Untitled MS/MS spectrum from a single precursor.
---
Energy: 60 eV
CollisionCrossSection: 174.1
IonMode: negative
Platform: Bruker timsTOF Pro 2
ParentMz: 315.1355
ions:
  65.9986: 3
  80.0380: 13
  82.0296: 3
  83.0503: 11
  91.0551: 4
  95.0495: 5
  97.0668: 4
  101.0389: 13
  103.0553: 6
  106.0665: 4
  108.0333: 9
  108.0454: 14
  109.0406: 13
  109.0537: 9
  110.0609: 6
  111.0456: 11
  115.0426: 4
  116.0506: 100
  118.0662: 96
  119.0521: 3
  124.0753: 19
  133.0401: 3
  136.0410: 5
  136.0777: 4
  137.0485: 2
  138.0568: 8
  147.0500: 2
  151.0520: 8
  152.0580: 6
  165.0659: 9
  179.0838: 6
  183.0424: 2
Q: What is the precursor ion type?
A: [M-H]-
Q: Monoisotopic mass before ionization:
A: 316.1423
Q: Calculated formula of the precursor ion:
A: C17H19N2O4-
Q: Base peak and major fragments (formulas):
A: 124.0753 C7H10NO-; 118.0662 C8H8N-; 116.0506 C8H6N-
Q: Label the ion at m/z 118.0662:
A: C8H8N-
Q: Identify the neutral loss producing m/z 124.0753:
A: C10H9NO3
Q: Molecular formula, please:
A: C17H20N2O4
Q: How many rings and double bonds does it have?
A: 9
Q: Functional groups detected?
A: carboxylic acid; amide; benzene ring
Q: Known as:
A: 2-{[3-methyl-5-(propan-2-yl)-1,2-oxazol-4-yl]formamido}-3-phenylpropanoic acid
Q: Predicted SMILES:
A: Cc1noc(C(C)C)c1C(=O)NC(Cc1ccccc1)C(=O)O
